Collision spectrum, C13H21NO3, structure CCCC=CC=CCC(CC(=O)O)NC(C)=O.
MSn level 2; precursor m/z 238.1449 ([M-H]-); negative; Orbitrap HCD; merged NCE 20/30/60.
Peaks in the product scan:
pico m/z 41.9982, int. 24 / pico m/z 58.0295, int. 53 / pico m/z 135.1176, int. 100 / pico m/z 196.1339, int. 22 / pico m/z 238.1440, int. 52
